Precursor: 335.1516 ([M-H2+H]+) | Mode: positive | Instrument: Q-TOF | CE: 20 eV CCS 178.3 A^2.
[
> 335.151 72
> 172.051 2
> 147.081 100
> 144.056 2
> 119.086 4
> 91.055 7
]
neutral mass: 336.1586
candidate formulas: C8H23ClF2N8O2 (-0.2 ppm), C18H25ClN2O2 (-1.4 ppm), C19H20N4O2 (+4.0 ppm), C9H24N10S2 (-8.1 ppm); 41 CHNOPSFCl formulas within 10 ppm
formula: C19H20N4O2
fragments: 147.081 C10H11O+, 119.086 C9H11+, 91.055 C7H7+
rdbe: 12
name: N-{1,3-dimethyl-1H-pyrazolo[3,4-b]pyridin-5-yl}-5-hydroxy-1,2,3,4-tetrahydronaphthalene-1-carboxamide
smiles: C(=O)(Nc1cnc2c(c1)c(C)nn2C)C1CCCc2c(O)cccc21
